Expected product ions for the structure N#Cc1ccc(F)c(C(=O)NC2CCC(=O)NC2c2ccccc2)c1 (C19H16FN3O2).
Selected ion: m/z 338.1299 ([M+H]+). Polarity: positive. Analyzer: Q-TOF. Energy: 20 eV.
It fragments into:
       m/z intensidad asignación
--------------------------------
   129.070          7     C10H9+
   148.020        100   C8H3FNO+
   157.065          3    C11H9O+
   173.108          8
   174.092         76  C11H12NO+
   175.090         17
   293.109         12 C18H14FN2O+
   303.093          5 C19H12FN2O+
   321.103         29 C19H14FN2O2+
   338.129         14 C19H17FN3O2+
CCS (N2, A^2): 187.0
